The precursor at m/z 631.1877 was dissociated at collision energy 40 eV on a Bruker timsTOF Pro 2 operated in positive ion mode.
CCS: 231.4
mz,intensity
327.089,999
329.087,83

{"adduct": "[2M+Na]+", "formula": "C14H16N4O2S", "rdbe": "9"}
